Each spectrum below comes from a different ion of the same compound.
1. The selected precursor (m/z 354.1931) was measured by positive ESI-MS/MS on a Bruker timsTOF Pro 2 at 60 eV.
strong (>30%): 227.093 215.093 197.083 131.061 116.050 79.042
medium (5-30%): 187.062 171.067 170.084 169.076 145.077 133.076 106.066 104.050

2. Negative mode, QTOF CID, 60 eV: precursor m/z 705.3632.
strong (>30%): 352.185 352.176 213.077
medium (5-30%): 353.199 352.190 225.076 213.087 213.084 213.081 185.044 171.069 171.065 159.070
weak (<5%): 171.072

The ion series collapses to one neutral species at 353.1858 from 354.1931 as [M+H]+, 353.1852 from 705.3632 as [2M-H]-.
- What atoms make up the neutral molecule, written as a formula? C19H23N5O2
- Major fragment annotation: from the [2M-H]- precursor, 352.176 C19H22N5O2-, 225.076 C12H9N4O-, 213.077 C11H9N4O-, 171.069 C9H7N4-
- SMILES: O=C(Nc1cc(-c2ccncc2)n[nH]1)C1CN(C(=O)C2CCCCC2)C1
